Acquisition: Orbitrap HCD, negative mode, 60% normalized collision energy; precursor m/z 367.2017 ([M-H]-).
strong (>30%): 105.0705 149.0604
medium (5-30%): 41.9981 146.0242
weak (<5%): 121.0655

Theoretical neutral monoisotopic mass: 368.2100. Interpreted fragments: 149.0604 C9H9O2-, 105.0705 C8H9-, 41.9981 CNO-. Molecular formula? C22H28N2O3. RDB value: 10. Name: Methoxyfenozide. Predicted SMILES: COc1cccc(C(=O)NN(C(=O)c2cc(C)cc(C)c2)C(C)(C)C)c1C.
